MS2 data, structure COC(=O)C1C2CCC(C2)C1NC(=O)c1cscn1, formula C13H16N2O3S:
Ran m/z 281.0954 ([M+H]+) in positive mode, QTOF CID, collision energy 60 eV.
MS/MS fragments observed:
93.0337[100] C6H5O+
111.9858[34] C4H2NOS+
121.0652[26] C8H9O+
65.0390[26] C5H5+
77.0387[23] C6H5+
91.0544[21] C7H7+
83.9907[12] C3H2NS+
93.0702[9] C7H9+
87.0442[3] C4H7O2+
Collision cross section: 159.5
